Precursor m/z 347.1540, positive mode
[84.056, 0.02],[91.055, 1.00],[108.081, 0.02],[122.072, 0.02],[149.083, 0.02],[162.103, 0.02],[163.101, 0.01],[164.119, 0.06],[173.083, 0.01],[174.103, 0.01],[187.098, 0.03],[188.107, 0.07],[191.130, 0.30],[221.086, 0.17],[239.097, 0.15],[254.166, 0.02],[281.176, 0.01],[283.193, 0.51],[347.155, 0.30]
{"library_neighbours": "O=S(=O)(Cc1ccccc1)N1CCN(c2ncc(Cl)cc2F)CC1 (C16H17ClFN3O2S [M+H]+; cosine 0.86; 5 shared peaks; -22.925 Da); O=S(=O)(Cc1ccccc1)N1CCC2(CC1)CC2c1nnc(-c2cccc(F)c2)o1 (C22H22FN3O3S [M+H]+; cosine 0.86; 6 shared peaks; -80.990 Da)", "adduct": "[M+H]+", "formula": "C17H22N4O2S", "fragments": "239.097 C10H15N4OS+, 221.086 C10H13N4S+, 191.130 C10H15N4+, 164.119 C9H14N3+, 91.055 C7H7+", "diagnostic_ions": "91.055 = benzyl/tropylium", "smiles": "N1(S(=O)(=O)Cc2ccccc2)CC(c2nc(C)n[nH]2)C(C2CC2)C1", "instrument": "Bruker timsTOF Pro 2", "collision_energy": "stepped 20/40/60 eV", "ccs": "180.8"}
